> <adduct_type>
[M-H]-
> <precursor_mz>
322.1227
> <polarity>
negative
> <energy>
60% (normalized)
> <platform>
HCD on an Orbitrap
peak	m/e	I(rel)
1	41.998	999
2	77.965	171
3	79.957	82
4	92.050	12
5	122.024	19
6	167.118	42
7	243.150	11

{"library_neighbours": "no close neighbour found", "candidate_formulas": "C13H23FNO5P (+0.6 ppm), C15H21N3O3S (-1.2 ppm), C9H22N7O2PS (+2.0 ppm), C17H22ClNO3 (+3.6 ppm), C7H20ClF2N7O3 (+4.8 ppm); 20 CHNOPSFCl formulas within 5 ppm", "formula": "C15H21N3O3S", "precursor_ion": "C15H20N3O3S-", "diagnostic_ions": "41.998 = cyanate", "rdbe": "7", "smiles": "O=C(NS(=O)(=O)Cc1ccccn1)C1CC1C1CCNCC1", "name": "rac-(1R,2S)-2-(piperidin-4-yl)-N-[(pyridin-2-yl)methanesulfonyl]cyclopropane-1-carboxamide"}
